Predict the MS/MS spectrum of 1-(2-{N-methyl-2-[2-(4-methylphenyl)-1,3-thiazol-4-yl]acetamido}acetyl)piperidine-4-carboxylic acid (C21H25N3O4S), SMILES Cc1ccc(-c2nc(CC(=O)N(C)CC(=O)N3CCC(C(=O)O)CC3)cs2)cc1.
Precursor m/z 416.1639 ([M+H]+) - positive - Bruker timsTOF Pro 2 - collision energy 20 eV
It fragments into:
intense (30-100%): 287.085, 416.165
moderate (5-30%): 259.090, 201.124, 216.048, 289.084
CCS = 198.5
